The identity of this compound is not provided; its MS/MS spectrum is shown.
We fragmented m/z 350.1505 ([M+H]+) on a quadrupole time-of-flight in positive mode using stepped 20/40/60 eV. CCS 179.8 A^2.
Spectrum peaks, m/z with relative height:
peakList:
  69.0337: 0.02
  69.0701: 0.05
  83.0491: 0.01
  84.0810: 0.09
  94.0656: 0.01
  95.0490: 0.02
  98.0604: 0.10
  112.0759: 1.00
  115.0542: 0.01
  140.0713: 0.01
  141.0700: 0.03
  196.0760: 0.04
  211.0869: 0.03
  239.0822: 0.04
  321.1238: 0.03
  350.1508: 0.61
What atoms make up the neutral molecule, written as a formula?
C20H19N3O3
Which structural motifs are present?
lactam; benzene ring
Proposed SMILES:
CC1(c2nc(-c3cccc(Oc4ccccc4)c3)no2)CCC(=O)NC1
